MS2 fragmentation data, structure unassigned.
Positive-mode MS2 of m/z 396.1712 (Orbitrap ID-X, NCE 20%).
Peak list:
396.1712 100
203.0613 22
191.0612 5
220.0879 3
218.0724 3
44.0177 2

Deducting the [M+H]+ adduct from the precursor gives 396.1712 - 1.0073 = 395.1639 Da.
5 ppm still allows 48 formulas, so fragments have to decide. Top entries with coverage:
C25H21N3O2 +1.4 ppm, 94%
C22H22FN3O3 -1.5 ppm, 94%
C15H19F2N9O2 +2.4 ppm, 94%
C20H22ClN7 +3.5 ppm, 94%
C25H21N3O2 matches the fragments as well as C22H22FN3O3; still, the formula is C22H22FN3O3 (-1.5 ppm, RDBE 13).
Assigned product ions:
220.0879 C11H11FN3O+, loss of C11H12O2
203.0613 C11H8FN2O+, loss of C11H15NO2
191.0612 C10H8FN2O+, loss of C12H15NO2
The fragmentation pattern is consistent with CC(C)c1ccc(OCC(=O)N2CCc3nc4ccc(F)cn4c(=O)c3C2)cc1, formula C22H22FN3O3.
